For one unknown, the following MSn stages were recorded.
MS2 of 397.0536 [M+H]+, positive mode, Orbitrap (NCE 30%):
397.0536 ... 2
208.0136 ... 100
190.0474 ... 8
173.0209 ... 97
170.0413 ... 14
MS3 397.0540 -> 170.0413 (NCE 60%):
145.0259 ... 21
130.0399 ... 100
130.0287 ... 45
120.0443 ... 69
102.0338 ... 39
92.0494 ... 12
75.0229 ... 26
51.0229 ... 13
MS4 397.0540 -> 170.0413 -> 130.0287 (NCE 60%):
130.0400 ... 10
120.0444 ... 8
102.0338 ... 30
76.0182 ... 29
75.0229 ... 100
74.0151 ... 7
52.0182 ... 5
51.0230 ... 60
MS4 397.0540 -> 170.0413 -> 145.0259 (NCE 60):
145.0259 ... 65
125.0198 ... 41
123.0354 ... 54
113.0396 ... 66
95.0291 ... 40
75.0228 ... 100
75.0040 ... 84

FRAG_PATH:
C16H12ClF6N2O+ -(C8H6ClF4N)-> C8H6F2NO+ -(F2H2)-> C8H4NO+
Formula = C16H11ClF6N2O
Class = Trifluoromethylbenzenes
Smiles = c1nc(CCNC(=O)c2ccccc2C(F)(F)F)c(Cl)cc1C(F)(F)F
Name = Fluopyram
